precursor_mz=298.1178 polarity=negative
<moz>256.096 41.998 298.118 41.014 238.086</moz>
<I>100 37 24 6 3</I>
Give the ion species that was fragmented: [M-H]-
What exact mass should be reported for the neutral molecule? 299.1261
Composition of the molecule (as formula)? C11H18ClN7O
What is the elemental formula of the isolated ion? C11H17ClN7O-
Main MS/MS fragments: 41.998 CNO-, 41.014 CHN2-
Compound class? Organoheterocyclic compounds > Diazines > Pyrazines
What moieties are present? guanidine, aryl chloride
Which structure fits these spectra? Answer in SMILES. CCN(c1nc(N)c(C(=O)N=C(N)N)nc1Cl)C(C)C
Any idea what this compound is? EIPA
Instrument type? Orbitrap ID-X
Which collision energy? NCE 15/20/60 merged
